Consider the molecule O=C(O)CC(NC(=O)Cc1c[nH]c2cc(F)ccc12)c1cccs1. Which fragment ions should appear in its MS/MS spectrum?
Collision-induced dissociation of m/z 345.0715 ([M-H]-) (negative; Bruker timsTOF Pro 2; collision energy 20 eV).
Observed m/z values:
intense [>30%]	170.028 [C7H8NO2S-], 191.063 [C10H8FN2O-], 345.074 [C17H14FN2O3S-]
moderate [5-30%]	126.038 [C6H8NS-], 153.001 [C7H5O2S-], 174.036 [C10H5FNO-], 301.082 [C16H14FN2OS-]
faint [<5%]	109.013, 148.057 [C9H7FN-]
